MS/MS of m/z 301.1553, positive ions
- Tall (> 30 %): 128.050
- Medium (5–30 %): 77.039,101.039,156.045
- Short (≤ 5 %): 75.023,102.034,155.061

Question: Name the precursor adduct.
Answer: [M+H]+
Question: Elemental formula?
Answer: C17H20N2O3
Question: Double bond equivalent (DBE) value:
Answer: 9
Question: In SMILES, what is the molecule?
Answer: COC(=O)C(NC(=O)c1cccc2cccnc12)C(C)(C)C
Question: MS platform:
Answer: Bruker timsTOF Pro 2
Question: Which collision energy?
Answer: 60 eV
Question: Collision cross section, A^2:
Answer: 173.4
